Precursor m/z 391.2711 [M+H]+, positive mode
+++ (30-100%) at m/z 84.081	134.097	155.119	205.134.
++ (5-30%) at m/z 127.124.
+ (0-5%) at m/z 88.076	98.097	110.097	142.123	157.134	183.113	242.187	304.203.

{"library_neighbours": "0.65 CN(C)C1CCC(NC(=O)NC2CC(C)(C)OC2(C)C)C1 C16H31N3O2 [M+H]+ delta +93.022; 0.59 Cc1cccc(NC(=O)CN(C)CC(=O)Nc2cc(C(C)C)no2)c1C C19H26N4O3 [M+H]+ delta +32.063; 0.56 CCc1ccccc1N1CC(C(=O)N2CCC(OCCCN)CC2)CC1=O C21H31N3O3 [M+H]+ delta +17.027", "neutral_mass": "390.2631", "formula": "C21H34N4O3", "smiles": "C(=O)(CN(C)CC(=O)NCC(C)(C)N1CCOCC1)Nc1cccc(C)c1C", "instrument": "Bruker timsTOF Pro 2", "collision_energy": "40 eV", "ccs": "186.6"}
